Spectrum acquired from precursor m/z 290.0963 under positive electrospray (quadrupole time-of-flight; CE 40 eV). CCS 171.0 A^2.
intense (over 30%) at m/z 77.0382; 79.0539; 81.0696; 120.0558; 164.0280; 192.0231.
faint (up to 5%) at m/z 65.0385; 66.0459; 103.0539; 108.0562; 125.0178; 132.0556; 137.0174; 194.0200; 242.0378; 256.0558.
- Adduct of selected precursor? [M+H]+
- Exact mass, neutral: 289.0885
- Which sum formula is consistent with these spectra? C14H15N3O2S
- What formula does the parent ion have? C14H16N3O2S+
- Report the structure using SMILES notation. Cn1cc(-c2nc(C(=O)OC3(C4CC4)CC3)cs2)cn1
